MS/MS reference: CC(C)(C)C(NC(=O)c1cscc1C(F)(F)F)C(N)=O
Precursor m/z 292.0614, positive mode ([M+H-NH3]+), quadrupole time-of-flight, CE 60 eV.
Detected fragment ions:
81.9871 7 C4H2S+
86.9705 11
107.0105 10
130.9768 5
135.9865 5
150.9829 100 C5H2F3S+
178.9777 83 C6H2F3OS+
